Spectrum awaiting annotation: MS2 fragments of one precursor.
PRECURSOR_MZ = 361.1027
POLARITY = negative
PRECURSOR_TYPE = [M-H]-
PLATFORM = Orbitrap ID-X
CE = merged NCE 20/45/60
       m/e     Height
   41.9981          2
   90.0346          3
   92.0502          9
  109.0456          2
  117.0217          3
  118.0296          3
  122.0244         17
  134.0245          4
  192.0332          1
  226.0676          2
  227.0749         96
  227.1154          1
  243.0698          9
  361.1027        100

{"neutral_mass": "362.1100", "precursor_ion": "C18H18FN2O3S-", "formula": "C18H19FN2O3S", "groups": "amide, sulfonamide, benzene ring, pyrrolidine, aryl fluoride", "smiles": "Cc1cc(C(=O)Nc2ccc(S(=O)(=O)N3CCCC3)cc2)ccc1F"}
